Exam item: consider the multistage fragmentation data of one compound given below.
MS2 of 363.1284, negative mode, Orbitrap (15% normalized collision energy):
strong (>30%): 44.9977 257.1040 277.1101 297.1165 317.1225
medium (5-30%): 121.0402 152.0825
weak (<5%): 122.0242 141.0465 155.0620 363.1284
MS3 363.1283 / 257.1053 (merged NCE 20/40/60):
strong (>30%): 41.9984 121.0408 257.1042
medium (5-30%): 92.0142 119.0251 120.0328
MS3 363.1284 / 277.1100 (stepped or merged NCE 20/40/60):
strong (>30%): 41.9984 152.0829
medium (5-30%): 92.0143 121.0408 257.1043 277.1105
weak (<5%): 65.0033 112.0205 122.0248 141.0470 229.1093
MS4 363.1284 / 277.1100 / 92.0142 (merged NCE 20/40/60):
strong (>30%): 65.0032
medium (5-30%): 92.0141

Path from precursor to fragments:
C14H18F3N4O4-, minus CH4F2O2 gives C13H14FN4O2-, minus C8H12FN3O gives C5H2NO-
Note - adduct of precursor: [M+HCOO]-. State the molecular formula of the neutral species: C13H17F3N4O2. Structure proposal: CC(C(=O)N1CC(C(N)=O)C(C(F)(F)F)C1)c1cnn(C)c1. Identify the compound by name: rac-(3R,4R)-1-[2-(1-methyl-1H-pyrazol-4-yl)propanoyl]-4-(trifluoromethyl)pyrrolidine-3-carboxamide.
